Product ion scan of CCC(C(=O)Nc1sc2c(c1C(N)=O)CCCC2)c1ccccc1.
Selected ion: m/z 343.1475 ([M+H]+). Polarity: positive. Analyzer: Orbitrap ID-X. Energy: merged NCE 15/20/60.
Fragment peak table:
MAJOR [over 30%]: 91.054 [C7H7+]; 180.048 [C9H10NOS+]; 326.121 [C19H20NO2S+]. MODERATE [5 to 30%]: 119.085 [C9H11+].
